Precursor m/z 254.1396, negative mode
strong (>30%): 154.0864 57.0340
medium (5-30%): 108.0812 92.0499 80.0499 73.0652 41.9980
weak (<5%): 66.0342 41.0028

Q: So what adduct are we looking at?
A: [M-H]-
Q: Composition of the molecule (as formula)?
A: C13H21NO4
Q: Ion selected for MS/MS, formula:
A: C13H20NO4-
Q: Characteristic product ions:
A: 41.9980 = cyanate
Q: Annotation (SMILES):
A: CC(C)(C)OC(=O)N1CC2C(C1C(=O)O)C2(C)C
Q: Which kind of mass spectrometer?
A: Orbitrap ID-X
Q: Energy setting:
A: NCE 60
